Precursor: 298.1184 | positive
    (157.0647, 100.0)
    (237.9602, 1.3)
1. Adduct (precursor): [M+H]+
2. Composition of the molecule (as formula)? C16H15N3O3
3. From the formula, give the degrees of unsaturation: 11
4. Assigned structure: COC(=O)c1[nH]ncc1NC(=O)c1ccc2c(c1)CCC=C2
5. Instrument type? Orbitrap ID-X
6. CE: NCE 20%
